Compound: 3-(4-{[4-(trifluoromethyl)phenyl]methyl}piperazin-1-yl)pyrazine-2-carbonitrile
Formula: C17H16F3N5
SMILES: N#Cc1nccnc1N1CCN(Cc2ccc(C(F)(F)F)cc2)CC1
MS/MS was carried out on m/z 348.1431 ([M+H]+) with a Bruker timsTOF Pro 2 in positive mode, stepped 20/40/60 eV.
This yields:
strong (>30%): 159.043 [C8H6F3+] 348.145 [C17H17F3N5+]
medium (5-30%): 109.046 [C7H6F+] 147.068 [C7H7N4+]
weak (<5%): 119.031 [C8H4F+] 139.037 [C8H5F2+] 188.094 [C9H10N5+] 202.085 [C10H11F3N+]
